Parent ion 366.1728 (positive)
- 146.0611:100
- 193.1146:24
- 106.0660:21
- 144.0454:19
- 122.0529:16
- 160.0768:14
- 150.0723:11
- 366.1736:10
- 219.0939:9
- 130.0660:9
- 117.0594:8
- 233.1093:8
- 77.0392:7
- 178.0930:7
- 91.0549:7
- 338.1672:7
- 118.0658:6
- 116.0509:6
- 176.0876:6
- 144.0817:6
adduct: [M+H]+
neutral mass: 365.1652
candidate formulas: C20H20FN5O (+0.9 ppm), C9H23ClF3N9O (-3.0 ppm), C19H24FNO5 (+4.6 ppm), C16H26ClF2N3O2 (-7.2 ppm), C10H24N9O4P (-9.2 ppm); 59 CHNOPSFCl formulas within 10 ppm
formula: C20H20FN5O
smiles: CC1CN(c2cccc(F)c2)CCN1C(=O)c1cn(-c2ccccc2)nn1
instrument: Bruker timsTOF Pro 2
collision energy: stepped 20/40/60 eV
ccs: 191.9
